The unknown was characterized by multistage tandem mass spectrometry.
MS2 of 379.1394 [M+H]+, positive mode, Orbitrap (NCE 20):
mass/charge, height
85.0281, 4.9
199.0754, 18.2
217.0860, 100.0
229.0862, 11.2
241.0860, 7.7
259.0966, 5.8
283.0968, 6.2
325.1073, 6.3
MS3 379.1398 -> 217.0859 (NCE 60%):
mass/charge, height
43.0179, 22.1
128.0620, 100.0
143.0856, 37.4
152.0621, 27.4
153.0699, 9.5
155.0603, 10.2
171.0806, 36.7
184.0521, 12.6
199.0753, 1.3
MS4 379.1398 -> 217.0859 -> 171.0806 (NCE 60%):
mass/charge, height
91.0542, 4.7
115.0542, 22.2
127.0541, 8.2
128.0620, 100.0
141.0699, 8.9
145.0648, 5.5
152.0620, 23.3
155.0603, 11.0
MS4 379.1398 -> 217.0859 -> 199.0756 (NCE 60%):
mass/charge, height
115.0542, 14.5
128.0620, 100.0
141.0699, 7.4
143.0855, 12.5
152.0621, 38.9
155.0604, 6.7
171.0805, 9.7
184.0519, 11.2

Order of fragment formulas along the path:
C19H23O8+ -(C6H10O5)-> C13H13O3+ -(CH2O2)-> C12H11O+
C19H23O8+ -(C6H10O5)-> C13H13O3+ -(H2O)-> C13H11O2+
formula: C19H22O8
class: Carbohydrates and carbohydrate conjugates
smiles: CC(=O)c1c(C)cc2cccc(O)c2c1OC1OC(CO)C(O)C(O)C1O
name: Ethanone, 1-[1-(beta-D-glucopyranosyloxy)-8-hydroxy-3-methyl-2-naphthalenyl]-
